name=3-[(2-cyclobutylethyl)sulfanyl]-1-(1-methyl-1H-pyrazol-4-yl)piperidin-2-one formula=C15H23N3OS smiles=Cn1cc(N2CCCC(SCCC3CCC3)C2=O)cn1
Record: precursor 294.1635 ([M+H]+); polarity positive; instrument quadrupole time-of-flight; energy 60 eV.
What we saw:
>30%: 110.072 [C5H8N3+] 150.103 [C8H12N3+] 108.056 [C5H6N3+] 178.099 [C9H12N3O+]
5-30%: 122.073 [C6H8N3+] 96.062 95.062 83.061 [C4H7N2+]
